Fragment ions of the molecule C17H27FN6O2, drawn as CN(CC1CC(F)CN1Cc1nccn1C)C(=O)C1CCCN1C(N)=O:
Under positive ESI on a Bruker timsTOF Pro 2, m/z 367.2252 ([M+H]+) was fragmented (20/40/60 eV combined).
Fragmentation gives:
> 30 % at m/z 95.061 [C5H7N2+] 324.220 [C16H27FN5O+].
5–30 % at m/z 70.066 [C4H8N+] 145.114 [C7H14FN2+] 164.119 196.125 [C10H15FN3+] 227.167 [C11H20FN4+] 367.227 [C17H28FN6O2+].
Ion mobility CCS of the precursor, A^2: 177.5
